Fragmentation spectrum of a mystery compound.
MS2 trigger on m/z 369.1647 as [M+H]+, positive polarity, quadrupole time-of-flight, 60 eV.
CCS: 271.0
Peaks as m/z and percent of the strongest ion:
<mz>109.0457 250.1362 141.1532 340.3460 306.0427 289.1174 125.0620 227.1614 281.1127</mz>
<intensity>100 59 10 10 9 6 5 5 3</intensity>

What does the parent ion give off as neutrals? C4H8O2 (C4H8O2) to 281.1127. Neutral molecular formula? C18H25FN2O3S. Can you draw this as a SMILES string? CCCCS(=O)(=O)N1CCCC1C(=O)NC1CCc2cc(F)ccc21.
